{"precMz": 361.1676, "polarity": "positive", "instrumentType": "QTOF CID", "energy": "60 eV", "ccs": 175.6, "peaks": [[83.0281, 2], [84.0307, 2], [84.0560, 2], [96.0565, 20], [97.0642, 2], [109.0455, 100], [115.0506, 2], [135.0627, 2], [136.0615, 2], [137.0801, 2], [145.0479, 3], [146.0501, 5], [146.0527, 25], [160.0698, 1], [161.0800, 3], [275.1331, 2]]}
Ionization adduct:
[M+H]+
Precursor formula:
C18H22FN4O3+
Which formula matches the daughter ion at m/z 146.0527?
C10H7F+
Which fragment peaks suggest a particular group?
109.0455 = fluorobenzyl
What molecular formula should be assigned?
C18H21FN4O3
Moieties:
carboxylic acid; amide; benzene ring; aryl fluoride
What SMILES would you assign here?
Cc1nnc2n1CC(C(=O)O)N(C(=O)CC(C)Cc1cccc(F)c1)C2
